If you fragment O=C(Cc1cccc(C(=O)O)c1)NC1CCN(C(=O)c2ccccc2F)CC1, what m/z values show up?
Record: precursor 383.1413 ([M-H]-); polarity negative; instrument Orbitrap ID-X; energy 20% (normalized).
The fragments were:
>30%: m/z 383.1413
5-30%: m/z 91.0547 / 135.0446
<5%: m/z 339.1513
